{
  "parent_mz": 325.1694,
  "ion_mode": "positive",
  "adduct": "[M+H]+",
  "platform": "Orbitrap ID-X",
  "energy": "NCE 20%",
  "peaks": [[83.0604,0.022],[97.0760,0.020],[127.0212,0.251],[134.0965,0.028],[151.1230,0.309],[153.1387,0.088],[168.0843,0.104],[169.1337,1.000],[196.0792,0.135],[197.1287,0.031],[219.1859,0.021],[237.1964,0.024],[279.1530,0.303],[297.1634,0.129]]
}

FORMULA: C15H24N4O2S
SMILES: CCCc1nnsc1C(=O)N1CCN(CC(O)C2CC2)CC1
